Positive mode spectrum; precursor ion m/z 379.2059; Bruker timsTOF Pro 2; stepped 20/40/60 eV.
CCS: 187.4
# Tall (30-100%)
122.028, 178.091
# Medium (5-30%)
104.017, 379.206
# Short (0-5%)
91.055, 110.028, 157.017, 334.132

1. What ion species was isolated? [M+H]+
2. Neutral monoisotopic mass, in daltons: 378.1977
3. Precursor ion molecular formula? C20H31N2O3S+
4. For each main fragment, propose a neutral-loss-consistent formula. 178.091 C7H16NO2S+; 122.028 C3H8NO2S+; 104.017 C3H6NOS+
5. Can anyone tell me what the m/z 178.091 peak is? C7H16NO2S+
6. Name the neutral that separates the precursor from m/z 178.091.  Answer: C13H15NO
7. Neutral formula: C20H30N2O3S
8. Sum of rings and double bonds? 7
9. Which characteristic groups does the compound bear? sulfone, urea, benzene ring
10. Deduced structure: CC1(C)CCN(C(=O)NCC2CCCC2c2ccccc2)CCS1(=O)=O
11. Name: 7,7-dimethyl-1,1-dioxo-N-[(2-phenylcyclopentyl)methyl]-1lambda6,4-thiazepane-4-carboxamide
